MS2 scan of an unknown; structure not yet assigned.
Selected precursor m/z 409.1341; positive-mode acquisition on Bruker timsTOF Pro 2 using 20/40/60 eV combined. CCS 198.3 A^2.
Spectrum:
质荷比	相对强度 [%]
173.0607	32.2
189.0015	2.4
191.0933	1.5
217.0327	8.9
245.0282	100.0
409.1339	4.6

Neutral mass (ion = [M+H]+): 409.1341 - 1.0073 = 408.1268 Da.
Elemental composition C21H20N4O3S (+3.0 ppm, RDBE 14), picked from 197 formulas within 10 ppm.
Fragment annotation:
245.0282 C13H9O3S+, loss of C8H12N4
217.0327 C12H9O2S+, loss of C9H12N4O
Substructures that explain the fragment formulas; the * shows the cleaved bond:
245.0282 *C(=O)c1ccc(-c2ccc3c(c2)OCCO3)s1
217.0327 *c1ccc(-c2ccc3c(c2)OCCO3)s1
Identified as 2-{4-[5-(2,3-dihydro-1,4-benzodioxin-6-yl)thiophene-2-carbonyl]piperazin-1-yl}pyrimidine (C21H20N4O3S); SMILES: c1(C(=O)N2CCN(c3ncccn3)CC2)ccc(-c2ccc3c(c2)OCCO3)s1
